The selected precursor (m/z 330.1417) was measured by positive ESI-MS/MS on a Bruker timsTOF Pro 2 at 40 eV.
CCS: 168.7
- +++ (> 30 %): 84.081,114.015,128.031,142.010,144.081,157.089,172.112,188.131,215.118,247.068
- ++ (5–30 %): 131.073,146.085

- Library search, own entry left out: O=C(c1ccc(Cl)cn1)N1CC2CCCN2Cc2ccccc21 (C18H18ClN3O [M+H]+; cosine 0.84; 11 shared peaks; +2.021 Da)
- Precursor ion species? [M+H]+
- Formula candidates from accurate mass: C18H17F2N3O (+1.4 ppm), C12H19F4N3O3 (-5.6 ppm), C14H23ClF3NO2 (-7.6 ppm); 47 CHNOPSFCl formulas within 10 ppm
- Give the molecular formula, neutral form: C18H17F2N3O
- Which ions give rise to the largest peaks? 247.068 C13H9F2N2O+, 215.118 C13H15N2O+, 188.131 C12H16N2+, 172.112 C12H14N+, 157.089 C11H11N+, 144.081 C10H10N+, 142.010 C6H2F2NO+, 114.015 C5H2F2N+
- Translate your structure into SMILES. c1(C(=O)N2CC3CCCN3Cc3ccccc32)ncc(F)cc1F
- Exam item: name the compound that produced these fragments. 9-(3,5-difluoropyridine-2-carbonyl)-3,9-diazatricyclo[8.4.0.0,3,7]tetradeca-1(14),10,12-triene
